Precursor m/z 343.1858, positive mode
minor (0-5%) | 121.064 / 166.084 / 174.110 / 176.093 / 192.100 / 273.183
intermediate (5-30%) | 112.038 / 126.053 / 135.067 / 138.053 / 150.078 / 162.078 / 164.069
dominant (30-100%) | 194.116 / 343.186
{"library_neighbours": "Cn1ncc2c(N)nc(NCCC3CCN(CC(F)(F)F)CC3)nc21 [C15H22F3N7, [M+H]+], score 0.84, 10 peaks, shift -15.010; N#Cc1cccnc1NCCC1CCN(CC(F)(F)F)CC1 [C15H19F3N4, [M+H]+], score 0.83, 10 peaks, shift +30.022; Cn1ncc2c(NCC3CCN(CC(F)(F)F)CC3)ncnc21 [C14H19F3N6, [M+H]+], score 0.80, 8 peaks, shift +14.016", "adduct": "[M+H]+", "candidate_formulas": "C15H21F3N6 (+1.6 ppm), C13H27FN2O7 (-5.0 ppm), C12H22N8O4 (+6.2 ppm); 43 CHNOPSFCl formulas within 10 ppm", "formula": "C15H21F3N6", "precursor_ion": "C15H22F3N6+", "groups": "tertiary amine, piperidine, trifluoromethyl", "smiles": "Cc1nnc2ccc(NCCC3CCN(CC(F)(F)F)CC3)nn12", "instrument": "Bruker timsTOF Pro 2", "collision_energy": "40 eV", "ccs": "177.3"}
